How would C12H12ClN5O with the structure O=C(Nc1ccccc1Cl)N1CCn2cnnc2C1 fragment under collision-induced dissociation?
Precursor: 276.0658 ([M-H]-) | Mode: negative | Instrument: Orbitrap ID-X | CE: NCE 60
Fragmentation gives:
Dominant at m/z 81.0327.
Intermediate at m/z 68.0249 / 82.0406 / 96.0562 / 123.0671 / 126.0111.
Minor at m/z 41.0141 / 93.0202.
